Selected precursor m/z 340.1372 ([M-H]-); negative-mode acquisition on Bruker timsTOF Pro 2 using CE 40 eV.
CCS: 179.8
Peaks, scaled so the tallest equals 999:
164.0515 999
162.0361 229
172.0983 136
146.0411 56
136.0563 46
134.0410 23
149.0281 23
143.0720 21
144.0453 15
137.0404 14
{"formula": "C17H21F2NO4", "fragments": "172.0983 C8H14NO3-; 164.0515 C9H7FNO-; 162.0361 C9H5FNO-; 146.0411 C9H5FN-; 136.0563 C8H7FN-", "smiles": "O=C(CCc1ccc(F)cc1F)NCC(C(=O)O)C1CCOCC1", "name": "3-[3-(2,4-difluorophenyl)propanamido]-2-(oxan-4-yl)propanoic acid"}
